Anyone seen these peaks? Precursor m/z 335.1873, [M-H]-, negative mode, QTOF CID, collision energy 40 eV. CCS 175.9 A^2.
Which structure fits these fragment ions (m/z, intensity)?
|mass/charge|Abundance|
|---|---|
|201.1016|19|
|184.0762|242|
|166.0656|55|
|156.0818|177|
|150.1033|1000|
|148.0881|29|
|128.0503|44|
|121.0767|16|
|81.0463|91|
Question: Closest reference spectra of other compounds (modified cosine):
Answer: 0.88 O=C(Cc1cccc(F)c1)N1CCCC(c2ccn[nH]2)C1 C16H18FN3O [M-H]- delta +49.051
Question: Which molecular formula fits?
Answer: C20H24N4O
Question: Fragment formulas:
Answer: 184.0762 C12H10NO-; 156.0818 C11H10N-; 150.1033 C8H12N3-
Question: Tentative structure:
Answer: O=C(CCCc1c[nH]c2ccccc12)N1CCCC(c2ccn[nH]2)C1
